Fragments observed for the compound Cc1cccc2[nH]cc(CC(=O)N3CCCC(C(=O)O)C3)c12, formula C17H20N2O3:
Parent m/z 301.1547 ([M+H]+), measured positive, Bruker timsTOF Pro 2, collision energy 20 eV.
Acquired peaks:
301.1553	999
144.0814	547
130.0866	517
172.0766	84
283.1449	78
112.0759	55
255.1502	30
184.0764	21
